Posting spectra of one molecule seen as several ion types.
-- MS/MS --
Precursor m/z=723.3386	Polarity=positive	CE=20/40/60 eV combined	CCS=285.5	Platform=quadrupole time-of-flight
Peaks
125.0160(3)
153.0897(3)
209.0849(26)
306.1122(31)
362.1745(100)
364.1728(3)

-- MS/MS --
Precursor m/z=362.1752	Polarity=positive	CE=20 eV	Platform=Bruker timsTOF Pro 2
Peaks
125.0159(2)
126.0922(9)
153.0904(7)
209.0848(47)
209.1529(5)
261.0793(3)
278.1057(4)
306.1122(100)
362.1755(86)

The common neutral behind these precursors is 361.1657 from 723.3386 as [2M+H]+; 361.1679 from 362.1752 as [M+H]+.
What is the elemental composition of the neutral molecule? C18H24ClN5O. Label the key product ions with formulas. from the [2M+H]+ precursor, 362.1745 C18H25ClN5O+; 306.1122 C14H17ClN5O+; 209.0849 C11H14ClN2+. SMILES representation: CC(C)(C)n1cc(C(=O)N2CCN(Cc3cccc(Cl)c3)CC2)nn1.
